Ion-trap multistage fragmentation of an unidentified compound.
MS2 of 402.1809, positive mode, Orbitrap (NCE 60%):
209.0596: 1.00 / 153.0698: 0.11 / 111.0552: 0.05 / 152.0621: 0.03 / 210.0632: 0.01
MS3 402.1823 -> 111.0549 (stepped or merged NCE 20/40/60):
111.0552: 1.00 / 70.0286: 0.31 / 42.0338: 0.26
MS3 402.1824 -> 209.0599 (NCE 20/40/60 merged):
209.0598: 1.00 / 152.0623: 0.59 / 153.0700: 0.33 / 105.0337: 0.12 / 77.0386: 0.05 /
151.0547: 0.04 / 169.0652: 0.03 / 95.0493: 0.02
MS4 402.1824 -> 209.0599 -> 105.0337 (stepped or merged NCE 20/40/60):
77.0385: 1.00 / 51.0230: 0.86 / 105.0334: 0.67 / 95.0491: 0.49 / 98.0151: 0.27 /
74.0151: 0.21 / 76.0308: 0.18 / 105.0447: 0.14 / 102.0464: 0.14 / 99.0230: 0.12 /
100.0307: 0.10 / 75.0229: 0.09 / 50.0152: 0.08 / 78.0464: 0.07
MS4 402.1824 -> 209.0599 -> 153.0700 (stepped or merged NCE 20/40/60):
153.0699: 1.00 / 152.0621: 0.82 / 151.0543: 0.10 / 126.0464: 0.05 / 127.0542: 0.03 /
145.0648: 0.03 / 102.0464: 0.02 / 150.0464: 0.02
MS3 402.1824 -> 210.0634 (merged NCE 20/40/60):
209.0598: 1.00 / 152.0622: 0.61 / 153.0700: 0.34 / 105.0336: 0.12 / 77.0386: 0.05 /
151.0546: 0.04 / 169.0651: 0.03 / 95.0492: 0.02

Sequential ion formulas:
C24H24N3O3+ -(C19H17NO2)-> C5H7N2O+
C24H24N3O3+ -(C10H15N3O)-> C14H9O2+ -(C7H4O)-> C7H5O+
C24H24N3O3+ -(C10H15N3O)-> C14H9O2+ -(C2O2)-> C12H9+
- The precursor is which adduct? [M+H]+
- Formula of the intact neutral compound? C24H23N3O3
- Please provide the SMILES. Cc1nccc(OC2CCN(C(=O)c3ccccc3C(=O)c3ccccc3)CC2)n1
